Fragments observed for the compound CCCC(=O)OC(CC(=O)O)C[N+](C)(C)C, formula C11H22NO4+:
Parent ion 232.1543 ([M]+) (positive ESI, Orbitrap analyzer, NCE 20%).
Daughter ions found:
60.0808 (14)
71.0491 (2)
85.0284 (100)
144.1019 (3)
173.0810 (20)
232.1545 (33)
